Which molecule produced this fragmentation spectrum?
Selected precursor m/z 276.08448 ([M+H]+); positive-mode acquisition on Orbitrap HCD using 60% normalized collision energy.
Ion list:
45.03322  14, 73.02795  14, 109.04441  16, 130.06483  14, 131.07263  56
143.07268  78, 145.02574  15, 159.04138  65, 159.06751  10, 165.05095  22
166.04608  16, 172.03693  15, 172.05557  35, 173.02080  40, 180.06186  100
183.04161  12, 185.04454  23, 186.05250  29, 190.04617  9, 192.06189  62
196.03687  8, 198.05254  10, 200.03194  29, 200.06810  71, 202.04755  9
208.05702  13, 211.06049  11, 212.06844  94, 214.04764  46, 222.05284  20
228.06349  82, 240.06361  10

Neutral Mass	275.0769
Fragments	228.06349 C11H9F3NO+, 214.04764 C10H7F3NO+, 212.06844 C11H9F3N+, 200.06810 C10H9F3N+, 192.06189 C11H8F2N+, 180.06186 C10H8F2N+, 143.07268 C10H9N+, 131.07263 C9H9N+
Formula	C12H12F3NO3
Rdbe	6
Groups	carboxylic acid, aniline nitrogen, benzene ring, morpholine, trifluoromethyl
Smiles	O=C(O)c1cc(C(F)(F)F)ccc1N1CCOCC1
